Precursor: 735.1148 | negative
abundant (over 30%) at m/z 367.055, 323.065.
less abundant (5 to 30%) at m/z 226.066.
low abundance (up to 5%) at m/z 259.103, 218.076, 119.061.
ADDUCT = [2M-H]-
NEUTRAL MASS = 368.0613
FORMULA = C14H16N4O4S2
PRECURSOR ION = C28H31N8O8S4-
RDBE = 9
GROUPS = carboxylic acid, sulfonamide, pyridine, piperazine, thiazole
SMILES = Cc1nc(S(=O)(=O)N2CCN(c3ncccc3C(=O)O)CC2)cs1
NAME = 2-{4-[(2-methyl-1,3-thiazol-4-yl)sulfonyl]piperazin-1-yl}pyridine-3-carboxylic acid
INSTRUMENT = Bruker timsTOF Pro 2
COLLISION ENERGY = 40 eV
CCS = 239.4
